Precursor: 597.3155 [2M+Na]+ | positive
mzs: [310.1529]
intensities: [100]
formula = C16H21N3O2
precursor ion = C32H42N6NaO4+
fragments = 310.1529 C16H21N3NaO2+
instrument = Bruker timsTOF Pro 2
collision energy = 20 eV
ccs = 247.1
